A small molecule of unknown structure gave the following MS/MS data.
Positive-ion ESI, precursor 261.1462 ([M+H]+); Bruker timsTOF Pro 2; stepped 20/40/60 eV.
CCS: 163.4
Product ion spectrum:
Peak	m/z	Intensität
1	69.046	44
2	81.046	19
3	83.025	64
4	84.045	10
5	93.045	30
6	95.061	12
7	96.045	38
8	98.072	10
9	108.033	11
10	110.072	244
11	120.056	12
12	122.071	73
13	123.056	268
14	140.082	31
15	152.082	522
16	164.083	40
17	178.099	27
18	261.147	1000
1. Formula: C12H16N6O
2. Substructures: methoxy, aniline nitrogen, pyrimidine
3. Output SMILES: COc1cc(C)nc(N2CC(c3n[nH]c(C)n3)C2)n1
